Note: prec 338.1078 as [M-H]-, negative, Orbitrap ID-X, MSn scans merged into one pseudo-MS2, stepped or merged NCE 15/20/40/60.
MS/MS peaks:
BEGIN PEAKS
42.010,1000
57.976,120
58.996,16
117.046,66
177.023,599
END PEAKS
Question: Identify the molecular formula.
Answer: C17H17N5OS
Question: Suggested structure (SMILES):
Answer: Cc1cccc(NC(=O)CCSc2nnnn2-c2ccccc2)c1
